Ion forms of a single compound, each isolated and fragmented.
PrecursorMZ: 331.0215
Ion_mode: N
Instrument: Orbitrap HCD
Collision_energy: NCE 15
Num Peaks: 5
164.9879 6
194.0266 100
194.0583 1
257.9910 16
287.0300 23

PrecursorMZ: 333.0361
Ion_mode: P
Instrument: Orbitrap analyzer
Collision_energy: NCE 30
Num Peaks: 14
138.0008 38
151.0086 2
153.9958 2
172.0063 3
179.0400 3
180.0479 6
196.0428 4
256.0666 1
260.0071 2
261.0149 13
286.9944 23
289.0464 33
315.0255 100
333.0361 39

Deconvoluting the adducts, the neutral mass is 332.0288 from 331.0215 as [M-H]-, 332.0288 from 333.0361 as [M+H]+.
{"formula": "C15H12N2O3S2", "smiles": "CCOc1ccc2nc(Sc3ncccc3C(=O)O)sc2c1"}
